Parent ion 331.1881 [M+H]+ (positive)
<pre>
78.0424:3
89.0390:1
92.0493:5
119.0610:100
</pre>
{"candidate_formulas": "C16H22N6O2 (+1.2 ppm), C15H26N2O6 (+5.3 ppm), C10H24F2N6O4 (-5.7 ppm), C20H26O4 (-6.9 ppm), C13H26N6O2S (-9.0 ppm); 36 CHNOPSFCl formulas within 10 ppm", "formula": "C16H22N6O2", "fragments": "119.0610 C7H7N2+; 92.0493 C6H6N+", "rdbe": "9", "groups": "methoxy, tertiary amine, nitrile, pyrrolidine", "smiles": "CCn1c(C2CC(OC)CN2Cc2cc(C#N)n(C)c2)n[nH]c1=O", "instrument": "Bruker timsTOF Pro 2", "collision_energy": "40 eV", "ccs": "183.3"}
